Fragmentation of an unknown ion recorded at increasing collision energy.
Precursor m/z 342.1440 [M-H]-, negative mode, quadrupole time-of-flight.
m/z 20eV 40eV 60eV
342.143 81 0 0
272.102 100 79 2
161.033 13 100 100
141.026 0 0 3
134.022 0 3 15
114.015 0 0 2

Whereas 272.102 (C12H13F3N3O-) is the most intense fragment under gentle conditions, 161.033 (C6H4F3N2-) prevails under harsh ones.
1. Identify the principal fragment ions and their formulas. 272.102 C12H13F3N3O-, 161.033 C6H4F3N2-
2. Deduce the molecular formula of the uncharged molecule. C16H20F3N3O2
3. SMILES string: CCCC(=O)N1CCCCC1C(=O)Nc1cc(C(F)(F)F)ccn1
